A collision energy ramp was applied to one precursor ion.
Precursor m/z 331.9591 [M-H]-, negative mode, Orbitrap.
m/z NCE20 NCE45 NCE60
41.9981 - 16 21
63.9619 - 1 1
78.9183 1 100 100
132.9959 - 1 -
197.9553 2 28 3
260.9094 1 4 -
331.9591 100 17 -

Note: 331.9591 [C11H11BrNO4S-] is the top peak at low CE, replaced by 78.9183 [Br-] once the energy is high.
Q: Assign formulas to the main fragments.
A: 197.9553 C7H5BrNO-, 78.9183 Br-, 41.9981 CNO-
Q: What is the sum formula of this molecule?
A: C11H12BrNO4S
Q: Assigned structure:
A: O=C(NS(=O)(=O)C1CCOC1)c1ccc(Br)cc1
